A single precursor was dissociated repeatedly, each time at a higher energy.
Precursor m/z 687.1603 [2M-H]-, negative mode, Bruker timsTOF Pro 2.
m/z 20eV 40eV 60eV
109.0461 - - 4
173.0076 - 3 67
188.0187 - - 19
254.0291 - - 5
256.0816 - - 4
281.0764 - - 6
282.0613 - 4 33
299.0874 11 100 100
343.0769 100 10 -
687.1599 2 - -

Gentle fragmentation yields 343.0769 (C14H16FN2O5S-) as the main ion, while stronger fragmentation makes 299.0874 (C13H16FN2O3S-) the main ion.
1. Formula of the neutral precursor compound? C14H17FN2O5S
2. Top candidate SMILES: Cc1cc(S(=O)(=O)NCC2(CC(N)=O)CC2)cc(C(=O)O)c1F
